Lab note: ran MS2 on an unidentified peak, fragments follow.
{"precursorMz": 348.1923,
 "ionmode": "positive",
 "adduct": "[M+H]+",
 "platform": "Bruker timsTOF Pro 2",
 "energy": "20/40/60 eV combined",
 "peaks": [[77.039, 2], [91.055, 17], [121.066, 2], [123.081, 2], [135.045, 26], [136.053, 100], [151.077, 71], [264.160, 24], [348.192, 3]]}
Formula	C18H25N3O4
Groups	methoxy; secondary amine; benzene ring
Smiles	n1c(C)noc1C(NCc1cccc(OC)c1OC)C1CCOCC1
